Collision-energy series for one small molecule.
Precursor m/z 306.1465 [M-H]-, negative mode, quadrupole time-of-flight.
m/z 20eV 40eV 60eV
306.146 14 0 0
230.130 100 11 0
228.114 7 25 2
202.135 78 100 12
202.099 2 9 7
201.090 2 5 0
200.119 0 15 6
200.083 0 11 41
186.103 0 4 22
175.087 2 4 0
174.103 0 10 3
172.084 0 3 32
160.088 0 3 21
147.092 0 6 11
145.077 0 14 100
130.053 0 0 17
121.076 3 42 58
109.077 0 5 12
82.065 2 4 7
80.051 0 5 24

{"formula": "C15H21N3O4", "smiles": "CCc1nnc(C)cc1C(=O)N1CCCC1(COC)C(=O)O"}
